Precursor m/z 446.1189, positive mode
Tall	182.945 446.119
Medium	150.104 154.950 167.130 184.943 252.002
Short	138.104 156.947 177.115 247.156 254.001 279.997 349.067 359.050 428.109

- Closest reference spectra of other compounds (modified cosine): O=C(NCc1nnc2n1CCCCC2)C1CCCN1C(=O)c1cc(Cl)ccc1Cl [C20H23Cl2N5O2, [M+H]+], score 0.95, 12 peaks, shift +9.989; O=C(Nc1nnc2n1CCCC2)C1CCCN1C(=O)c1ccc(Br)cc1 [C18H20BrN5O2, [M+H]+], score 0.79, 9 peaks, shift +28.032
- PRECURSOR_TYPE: [M+H]+
- Based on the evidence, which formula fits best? C20H24BrN5O2
- Formula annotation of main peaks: 428.109 C20H23BrN5O+; 279.997 C12H11BrNO2+; 252.002 C11H11BrNO+; 182.945 C7H4BrO+; 167.130 C8H15N4+; 154.950 C6H4Br+; 150.104 C8H12N3+
- SMILES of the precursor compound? O=C(NCc1nnc2n1CCCCC2)C1CCCN1C(=O)c1ccc(Br)cc1
- Instrument: Bruker timsTOF Pro 2
- Energy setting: 20/40/60 eV combined
- Collision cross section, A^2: 201.7
